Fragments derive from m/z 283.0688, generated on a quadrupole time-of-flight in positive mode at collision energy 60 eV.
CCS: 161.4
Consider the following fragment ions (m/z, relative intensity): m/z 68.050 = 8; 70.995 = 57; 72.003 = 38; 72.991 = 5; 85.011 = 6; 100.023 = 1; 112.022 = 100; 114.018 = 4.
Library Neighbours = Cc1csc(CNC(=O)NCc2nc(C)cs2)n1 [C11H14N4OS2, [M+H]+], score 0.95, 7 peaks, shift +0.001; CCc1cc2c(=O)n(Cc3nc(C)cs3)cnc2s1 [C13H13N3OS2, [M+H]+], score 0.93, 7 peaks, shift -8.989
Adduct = [M+H]+
Candidate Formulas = C18H12ClF (+1.3 ppm), C14H13F2O2P (-2.1 ppm), C11H14N4OS2 (+2.2 ppm); 45 CHNOPSFCl formulas within 10 ppm
Formula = C11H14N4OS2
Fragments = 112.022 C5H6NS+
Smiles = C(NC(=O)NCc1csc(C)n1)c1nc(C)cs1
